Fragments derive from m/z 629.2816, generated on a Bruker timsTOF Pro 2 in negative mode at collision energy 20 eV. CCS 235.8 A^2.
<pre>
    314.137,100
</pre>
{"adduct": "[2M-H]-", "formula": "C16H20F3NO2", "fragments": "314.137 C16H19F3NO2-"}
